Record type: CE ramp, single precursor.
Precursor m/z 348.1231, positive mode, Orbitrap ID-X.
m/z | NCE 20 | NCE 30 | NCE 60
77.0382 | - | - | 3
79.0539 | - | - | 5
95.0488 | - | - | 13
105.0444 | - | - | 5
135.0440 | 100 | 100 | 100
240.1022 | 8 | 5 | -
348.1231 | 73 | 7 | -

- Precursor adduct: [M+H]+
- MS2 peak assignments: 135.0440 C8H7O2+, 95.0488 C6H7O+
- Molecular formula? C21H17NO4
- Assigned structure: c1cc2c(cc1NC(=O)c1ccccc1OC)COc1ccccc1O2
